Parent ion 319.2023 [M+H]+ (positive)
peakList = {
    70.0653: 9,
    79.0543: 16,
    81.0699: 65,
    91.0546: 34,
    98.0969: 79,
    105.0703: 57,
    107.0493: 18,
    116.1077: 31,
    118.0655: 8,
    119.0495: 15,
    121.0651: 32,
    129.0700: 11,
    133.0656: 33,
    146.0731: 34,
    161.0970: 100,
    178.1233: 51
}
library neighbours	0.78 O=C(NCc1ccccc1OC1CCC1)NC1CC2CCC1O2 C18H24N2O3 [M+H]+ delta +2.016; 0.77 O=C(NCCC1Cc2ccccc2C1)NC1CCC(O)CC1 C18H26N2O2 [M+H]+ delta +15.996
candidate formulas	C11H26N8OS (0.0 ppm), C18H26N2O3 (+2.1 ppm), C18H29ClF2 (+7.7 ppm); 17 CHNOPSFCl formulas within 10 ppm
formula	C18H26N2O3
smiles	COc1ccccc1C1(CNC(=O)NCC2CCCC2O)CC1
instrument	Bruker timsTOF Pro 2
collision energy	40 eV
ccs	174.1
